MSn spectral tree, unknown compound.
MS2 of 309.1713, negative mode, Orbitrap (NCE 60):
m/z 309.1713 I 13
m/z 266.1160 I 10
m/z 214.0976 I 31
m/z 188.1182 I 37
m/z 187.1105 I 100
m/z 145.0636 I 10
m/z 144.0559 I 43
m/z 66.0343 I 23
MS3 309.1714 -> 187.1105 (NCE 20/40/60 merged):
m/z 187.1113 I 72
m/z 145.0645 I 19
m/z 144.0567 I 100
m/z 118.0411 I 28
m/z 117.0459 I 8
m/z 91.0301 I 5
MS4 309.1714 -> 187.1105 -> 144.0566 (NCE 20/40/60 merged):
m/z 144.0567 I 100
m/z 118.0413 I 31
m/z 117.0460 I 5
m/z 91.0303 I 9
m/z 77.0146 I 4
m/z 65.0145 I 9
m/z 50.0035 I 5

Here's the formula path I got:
C18H21N4O- -(C7H8NO)-> C11H13N3- -(C3H7)-> C8H6N3-
Adduct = [M-H]-
Formula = C18H22N4O
Smiles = CC(C)Cc1nc2ccc(NC(=O)C(C)n3cccc3)cc2[nH]1
